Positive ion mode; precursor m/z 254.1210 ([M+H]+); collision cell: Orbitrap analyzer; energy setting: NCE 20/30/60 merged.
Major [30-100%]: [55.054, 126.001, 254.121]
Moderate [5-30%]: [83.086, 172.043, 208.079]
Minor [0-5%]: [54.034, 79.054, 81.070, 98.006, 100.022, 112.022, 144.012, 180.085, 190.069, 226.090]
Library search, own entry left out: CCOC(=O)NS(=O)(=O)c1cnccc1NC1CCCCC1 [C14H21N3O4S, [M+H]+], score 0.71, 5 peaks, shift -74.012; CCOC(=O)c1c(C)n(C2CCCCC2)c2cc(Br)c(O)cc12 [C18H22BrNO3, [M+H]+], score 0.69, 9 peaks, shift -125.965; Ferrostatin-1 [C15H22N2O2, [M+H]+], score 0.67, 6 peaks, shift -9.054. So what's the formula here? C13H19NO2S. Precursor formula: C13H20NO2S+. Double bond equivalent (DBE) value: 5. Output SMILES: CCOC(=O)c1c(C2CCCCC2)csc1N.
